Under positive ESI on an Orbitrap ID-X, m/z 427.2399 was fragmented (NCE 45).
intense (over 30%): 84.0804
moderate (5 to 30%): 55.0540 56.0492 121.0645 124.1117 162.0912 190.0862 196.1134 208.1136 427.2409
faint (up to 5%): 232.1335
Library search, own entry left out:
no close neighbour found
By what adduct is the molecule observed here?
[M+H]+
Which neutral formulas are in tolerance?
C25H31FN2O3 (+1.8 ppm), C24H36ClFO3 (-2.5 ppm), C21H30N8S (+2.8 ppm), C13H34N10O2S2 (+4.4 ppm); 44 CHNOPSFCl formulas within 5 ppm
Composition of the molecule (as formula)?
C25H31FN2O3
Note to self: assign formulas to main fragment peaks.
162.0912 C10H12NO+; 124.1117 C8H14N+; 84.0804 C5H10N+
Signature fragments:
84.0804 = tetrahydropyridinium (piperidine type)
Give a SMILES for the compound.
COc1cccc(CC(=O)N2CCC(N3CCC(Oc4ccccc4F)CC3)CC2)c1
